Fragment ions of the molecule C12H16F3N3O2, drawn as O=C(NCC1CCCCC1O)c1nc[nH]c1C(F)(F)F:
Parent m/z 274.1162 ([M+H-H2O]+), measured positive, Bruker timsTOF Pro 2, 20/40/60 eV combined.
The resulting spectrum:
>30%: 163.0121 [C5H2F3N2O+], 180.0385 [C5H5F3N3O+], 274.1162 [C12H15F3N3O+] | 5-30%: 95.0860 [C7H11+], 192.0382 [C6H5F3N3O+], 143.0057 [C5HF2N2O+], 115.9945, 135.0167 [C4H2F3N2+], 67.0546 [C5H7+], 115.0108 | <5%: 88.0002, 93.0701 [C7H9+]
Collision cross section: 152.1
